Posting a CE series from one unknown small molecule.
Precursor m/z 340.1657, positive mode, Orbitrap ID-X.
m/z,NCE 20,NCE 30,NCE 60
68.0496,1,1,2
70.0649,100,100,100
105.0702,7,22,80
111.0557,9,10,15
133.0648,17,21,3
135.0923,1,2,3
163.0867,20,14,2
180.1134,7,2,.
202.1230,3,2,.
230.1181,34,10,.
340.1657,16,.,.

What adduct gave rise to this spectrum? [M+H]+. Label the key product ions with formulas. 230.1181 C14H16NO2+, 163.0867 C9H11N2O+, 133.0648 C9H9O+, 111.0557 C5H7N2O+, 105.0702 C8H9+, 70.0649 C4H8N+. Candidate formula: C19H21N3O3. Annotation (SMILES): Cc1ccc(OC2CCN(C(=O)C3Cc4ccccc4CO3)C2)nn1.
